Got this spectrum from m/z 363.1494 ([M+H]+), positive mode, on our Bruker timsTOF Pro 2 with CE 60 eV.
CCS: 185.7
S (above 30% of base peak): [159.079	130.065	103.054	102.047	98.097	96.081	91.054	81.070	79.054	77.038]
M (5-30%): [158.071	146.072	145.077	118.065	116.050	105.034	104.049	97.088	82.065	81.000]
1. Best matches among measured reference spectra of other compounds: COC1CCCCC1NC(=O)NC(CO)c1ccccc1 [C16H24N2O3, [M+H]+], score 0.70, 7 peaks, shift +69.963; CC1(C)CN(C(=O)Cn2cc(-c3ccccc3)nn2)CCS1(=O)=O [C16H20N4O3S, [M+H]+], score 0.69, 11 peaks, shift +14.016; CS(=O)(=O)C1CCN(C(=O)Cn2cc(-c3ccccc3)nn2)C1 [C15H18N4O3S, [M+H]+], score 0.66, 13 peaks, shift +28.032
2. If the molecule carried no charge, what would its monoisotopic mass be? 362.1413
3. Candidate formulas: C17H22N4O3S (+2.4 ppm), C22H19FN2O2 (-2.6 ppm), C16H24ClF5O (-4.0 ppm), C12H22F4N4O2S (+6.0 ppm), C20H24FO3P (-7.1 ppm); 93 CHNOPSFCl formulas within 10 ppm
4. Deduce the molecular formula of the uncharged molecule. C17H22N4O3S
5. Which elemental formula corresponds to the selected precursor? C17H23N4O3S+
6. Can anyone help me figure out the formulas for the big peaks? 98.097 C6H12N+; 96.081 C6H10N+; 81.070 C6H9+; 79.054 C6H7+; 77.038 C6H5+
7. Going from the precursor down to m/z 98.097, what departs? C11H11N3O3S
8. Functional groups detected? amide; sulfone; benzene ring
9. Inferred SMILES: CS(=O)(=O)C1CCCCC1NC(=O)Cn1cc(-c2ccccc2)nn1
